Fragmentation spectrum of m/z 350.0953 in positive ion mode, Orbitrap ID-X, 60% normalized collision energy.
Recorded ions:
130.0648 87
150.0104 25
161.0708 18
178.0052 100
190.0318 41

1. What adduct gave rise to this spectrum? [M+H]+
2. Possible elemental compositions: C19H15N3O2S (-1.4 ppm), C11H17ClFN7OS (-2.2 ppm), C16H16FN3O3S (-4.6 ppm); 50 CHNOPSFCl formulas within 5 ppm
3. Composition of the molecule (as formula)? C19H15N3O2S
4. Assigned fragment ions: 190.0318 C10H8NOS+; 161.0708 C9H9N2O+; 130.0648 C9H8N+
5. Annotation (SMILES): Cn1c(SCc2cc(=O)[nH]c3ccccc23)nc2ccccc2c1=O
